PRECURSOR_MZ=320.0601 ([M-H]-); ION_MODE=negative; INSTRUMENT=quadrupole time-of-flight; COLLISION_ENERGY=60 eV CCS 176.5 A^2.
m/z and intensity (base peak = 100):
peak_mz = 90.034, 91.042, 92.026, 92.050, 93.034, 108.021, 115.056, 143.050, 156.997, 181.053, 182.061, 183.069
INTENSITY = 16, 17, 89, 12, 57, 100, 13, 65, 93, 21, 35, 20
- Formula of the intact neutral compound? C15H15NO5S
- SMILES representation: CCOc1ccc(S(=O)(=O)Nc2ccc(C(=O)O)cc2)cc1
- Proposed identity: 4-(4-ethoxybenzenesulfonamido)benzoic acid
